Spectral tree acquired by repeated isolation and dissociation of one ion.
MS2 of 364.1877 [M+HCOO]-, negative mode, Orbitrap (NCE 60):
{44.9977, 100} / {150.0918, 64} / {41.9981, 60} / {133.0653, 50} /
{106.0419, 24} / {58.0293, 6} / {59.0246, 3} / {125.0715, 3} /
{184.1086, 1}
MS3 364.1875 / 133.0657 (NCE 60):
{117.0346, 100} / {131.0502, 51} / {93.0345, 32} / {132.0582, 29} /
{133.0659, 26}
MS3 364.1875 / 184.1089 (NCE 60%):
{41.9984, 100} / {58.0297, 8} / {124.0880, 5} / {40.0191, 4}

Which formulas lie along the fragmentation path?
C18H26N3O5-, minus C9H17N3O4 gives C9H9O-
C18H26N3O5-, minus C10H12O3 gives C8H14N3O2-
1. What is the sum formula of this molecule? C17H25N3O3
2. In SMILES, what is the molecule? CC(=O)N1CCC(NC(=O)NC(C)Cc2ccc(O)cc2)CC1
